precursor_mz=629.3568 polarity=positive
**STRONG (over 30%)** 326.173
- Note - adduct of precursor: [2M+Na]+
- Elemental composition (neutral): C18H25NO3
- Fragment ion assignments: 326.173 C18H25NNaO3+
- Instrument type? Bruker timsTOF Pro 2
- Collision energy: 20 eV
- Collision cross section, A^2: 251.2
